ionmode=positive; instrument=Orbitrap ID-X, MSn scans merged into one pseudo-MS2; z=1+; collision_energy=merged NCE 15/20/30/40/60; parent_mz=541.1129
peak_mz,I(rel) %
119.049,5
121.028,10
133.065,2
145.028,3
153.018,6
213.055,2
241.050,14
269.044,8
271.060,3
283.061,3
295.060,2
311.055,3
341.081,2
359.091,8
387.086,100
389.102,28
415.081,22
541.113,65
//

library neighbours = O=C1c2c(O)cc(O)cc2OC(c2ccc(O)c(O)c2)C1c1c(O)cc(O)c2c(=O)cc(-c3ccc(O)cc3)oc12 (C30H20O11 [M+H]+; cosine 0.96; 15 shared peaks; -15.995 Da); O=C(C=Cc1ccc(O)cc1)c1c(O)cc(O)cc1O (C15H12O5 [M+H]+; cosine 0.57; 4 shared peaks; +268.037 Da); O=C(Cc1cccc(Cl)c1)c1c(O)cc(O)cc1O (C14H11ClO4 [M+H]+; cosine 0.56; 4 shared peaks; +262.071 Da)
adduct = [M+H]+
candidate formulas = C30H20O10 (0.0 ppm), C19H23Cl2N10O3P (-2.4 ppm), C25H30Cl2N2O3S2 (-3.5 ppm), C16H17F5N10O4S (-3.5 ppm); 368 CHNOPSFCl formulas within 5 ppm
formula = C30H20O10
precursor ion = C30H21O10+
fragments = 415.081 C24H15O7+, 389.102 C23H17O6+, 387.086 C23H15O6+, 241.050 C14H9O4+, 121.028 C7H5O2+
diagnostic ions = 153.018 = flavonoid A-ring RDA ion (1,3A+)
class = Phenylpropanoids and polyketides > Flavonoids > Biflavonoids and polyflavonoids
smiles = c1(O)cc(O)cc2c1C(=O)C(c1c(O)cc(O)c3c(=O)cc(-c4ccc(O)cc4)oc13)C(c1ccc(O)cc1)O2
name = Volkensiflavone
reported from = Garcinia multiflora, Garcinia macrophylla, Garcinia brasiliensis, Garcinia dulcis, among others
